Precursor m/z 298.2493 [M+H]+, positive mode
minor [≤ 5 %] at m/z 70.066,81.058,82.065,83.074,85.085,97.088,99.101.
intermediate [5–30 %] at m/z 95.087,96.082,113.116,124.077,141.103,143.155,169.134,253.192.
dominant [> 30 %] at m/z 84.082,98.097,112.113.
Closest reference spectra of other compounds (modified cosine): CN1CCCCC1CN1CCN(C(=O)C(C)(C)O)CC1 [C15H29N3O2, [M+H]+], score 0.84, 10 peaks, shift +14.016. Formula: C16H31N3O2. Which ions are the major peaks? 112.113 C7H14N+; 98.097 C6H12N+; 96.082 C6H10N+; 95.087 C7H11+; 84.082 C5H10N+. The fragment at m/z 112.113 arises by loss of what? C9H18N2O2. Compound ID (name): 3-{[1-(dimethylamino)cyclobutyl]methyl}-1-[2-(2-hydroxyethyl)cyclopentyl]-3-methylurea. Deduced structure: CN(CC1(N(C)C)CCC1)C(=O)NC1CCCC1CCO. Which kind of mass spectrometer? Bruker timsTOF Pro 2. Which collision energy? 40 eV. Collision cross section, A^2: 174.8.
